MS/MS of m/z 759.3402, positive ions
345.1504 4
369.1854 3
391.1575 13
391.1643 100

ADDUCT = [2M+Na]+
FORMULA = C19H21FN6O
RDBE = 12
INSTRUMENT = Bruker timsTOF Pro 2
COLLISION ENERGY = 40 eV
CCS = 261.5
